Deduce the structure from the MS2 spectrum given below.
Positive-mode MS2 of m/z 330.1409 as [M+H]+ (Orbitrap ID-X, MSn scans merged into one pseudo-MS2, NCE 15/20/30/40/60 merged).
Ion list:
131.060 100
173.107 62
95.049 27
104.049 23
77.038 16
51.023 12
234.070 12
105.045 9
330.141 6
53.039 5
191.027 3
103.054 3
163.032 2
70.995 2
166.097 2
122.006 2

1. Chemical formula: C18H17F2N3O
2. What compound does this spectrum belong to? 3,4-DIFLUORO-N-{[1-(PROPAN-2-YL)-1H-INDAZOL-3-YL]METHYL}BENZAMIDE
3. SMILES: CC(C)n1nc(CNC(=O)c2ccc(F)c(F)c2)c2ccccc21
